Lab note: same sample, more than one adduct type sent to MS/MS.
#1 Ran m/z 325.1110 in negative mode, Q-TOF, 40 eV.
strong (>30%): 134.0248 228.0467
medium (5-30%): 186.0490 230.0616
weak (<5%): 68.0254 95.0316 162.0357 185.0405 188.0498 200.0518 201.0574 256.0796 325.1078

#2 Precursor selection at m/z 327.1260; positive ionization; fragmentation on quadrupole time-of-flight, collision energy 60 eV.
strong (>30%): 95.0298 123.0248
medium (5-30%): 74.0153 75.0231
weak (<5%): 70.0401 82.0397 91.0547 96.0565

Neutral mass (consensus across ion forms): 326.1183 from 325.1110 as [M-H]-, 326.1187 from 327.1260 as [M+H]+
FORMULA: C17H15FN4O2
FRAGMENTS: from the [M-H]- precursor, 228.0467 C13H7FNO2-, 134.0248 C7H4NO2-
SMILES: O=C(Nc1cccc(OCCn2cncn2)c1)c1ccc(F)cc1
